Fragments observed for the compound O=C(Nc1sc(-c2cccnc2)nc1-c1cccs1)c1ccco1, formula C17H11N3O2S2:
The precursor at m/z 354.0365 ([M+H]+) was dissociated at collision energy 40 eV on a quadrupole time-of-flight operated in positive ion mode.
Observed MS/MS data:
**Dominant** 123.0147 259.0238 354.0374
**Intermediate** 95.0136 105.0453 128.9835 149.0177 200.0408 201.0483 233.0208 286.0112
**Minor** 79.0427
Ion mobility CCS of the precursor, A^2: 185.7
